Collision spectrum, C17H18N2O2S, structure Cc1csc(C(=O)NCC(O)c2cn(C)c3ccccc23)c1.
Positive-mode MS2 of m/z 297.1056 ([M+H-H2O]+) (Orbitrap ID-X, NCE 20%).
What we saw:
**HIGH (> 30 %)** 125.0053,297.1058
**MID (5–30 %)** 280.0792,254.0999,166.0322
**LOW (≤ 5 %)** 174.0909,158.0600,199.0863
